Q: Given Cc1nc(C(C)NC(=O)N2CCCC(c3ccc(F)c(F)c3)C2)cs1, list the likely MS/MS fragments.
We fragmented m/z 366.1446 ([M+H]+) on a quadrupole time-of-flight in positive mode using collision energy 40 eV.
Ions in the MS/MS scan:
strong (>30%): 126.0379
medium (5-30%): 85.0114 198.1095
weak (<5%): 153.0515 224.0889
Ion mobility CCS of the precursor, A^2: 178.5
